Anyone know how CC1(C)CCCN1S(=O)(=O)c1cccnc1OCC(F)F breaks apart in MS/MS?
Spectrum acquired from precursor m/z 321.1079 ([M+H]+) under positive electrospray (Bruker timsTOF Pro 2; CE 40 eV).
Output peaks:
Strong (30-100%): 83.0857 [C6H11+],96.0248,158.0418 [C7H6F2NO+]. Medium (5-30%): 81.0701 [C6H9+],95.0367 [C5H5NO+],98.0968 [C6H12N+],138.0353 [C7H5FNO+],222.0032 [C7H6F2NO3S+].
